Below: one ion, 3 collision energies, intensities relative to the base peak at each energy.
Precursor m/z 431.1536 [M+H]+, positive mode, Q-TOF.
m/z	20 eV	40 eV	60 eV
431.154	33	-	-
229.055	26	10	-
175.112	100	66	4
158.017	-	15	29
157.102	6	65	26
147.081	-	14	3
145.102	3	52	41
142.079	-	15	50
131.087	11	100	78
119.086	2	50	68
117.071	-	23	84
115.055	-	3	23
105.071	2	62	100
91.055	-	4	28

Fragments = 229.055 C10H11ClFN2O+, 158.017 C7H6ClFN+
Formula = C23H24ClFN2O3
Smiles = Cc1ccccc1C1(C(=O)NC2CCN(c3ccc(Cl)c(F)c3)C2=O)CCOCC1
